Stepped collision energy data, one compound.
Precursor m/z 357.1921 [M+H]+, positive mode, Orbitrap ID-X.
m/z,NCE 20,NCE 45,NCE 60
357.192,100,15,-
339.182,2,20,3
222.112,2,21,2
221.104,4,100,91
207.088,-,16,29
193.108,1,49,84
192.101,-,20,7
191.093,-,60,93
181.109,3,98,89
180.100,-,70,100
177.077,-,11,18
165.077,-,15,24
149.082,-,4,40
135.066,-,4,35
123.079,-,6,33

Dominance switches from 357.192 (C19H25N4O3+) to 180.100 (C8H12N4O+) across the collision energy range.
fragments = 339.182 C19H23N4O2+; 221.104 C10H13N4O2+; 207.088 C9H11N4O2+; 193.108 C9H13N4O+; 191.093 C9H11N4O+; 181.109 C8H13N4O+; 180.100 C8H12N4O+; 177.077 C8H9N4O+
formula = C19H24N4O3
smiles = CC(C)c1ccc(OCC(=O)Nc2cc(N3CCOCC3)ncn2)cc1
